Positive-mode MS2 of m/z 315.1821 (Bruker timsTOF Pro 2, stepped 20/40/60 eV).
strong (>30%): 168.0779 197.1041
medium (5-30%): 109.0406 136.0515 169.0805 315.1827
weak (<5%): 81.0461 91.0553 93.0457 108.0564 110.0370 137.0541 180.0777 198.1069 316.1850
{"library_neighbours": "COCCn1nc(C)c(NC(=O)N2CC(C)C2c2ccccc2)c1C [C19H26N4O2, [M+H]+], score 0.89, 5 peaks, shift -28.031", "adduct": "[M+H]+", "formula": "C17H22N4O2", "diagnostic_ions": "91.0553 = benzyl/tropylium", "rdbe": "9", "smiles": "COCCn1cc(NC(=O)N2CC(C)C2c2ccccc2)cn1"}
